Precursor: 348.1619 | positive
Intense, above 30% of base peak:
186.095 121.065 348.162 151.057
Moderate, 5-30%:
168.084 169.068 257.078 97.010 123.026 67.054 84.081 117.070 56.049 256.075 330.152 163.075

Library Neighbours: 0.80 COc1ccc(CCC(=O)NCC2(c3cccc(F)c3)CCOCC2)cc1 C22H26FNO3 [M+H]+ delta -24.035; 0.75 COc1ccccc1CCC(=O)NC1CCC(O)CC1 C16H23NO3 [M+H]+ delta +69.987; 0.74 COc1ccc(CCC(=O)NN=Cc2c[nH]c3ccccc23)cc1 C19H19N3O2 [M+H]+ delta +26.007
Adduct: [M+H]+
Formula: C19H25NO3S
Precursor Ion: C19H26NO3S+
Fragments: 186.095 C9H16NOS+, 151.057 C9H11S+, 121.065 C8H9O+
Groups: amide, alcohol, methoxy, benzene ring, thiophene
Smiles: COc1ccc(CCC(=O)NCCC(CCO)c2cccs2)cc1
Instrument: Orbitrap ID-X
Collision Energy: stepped or merged NCE 20/30/60
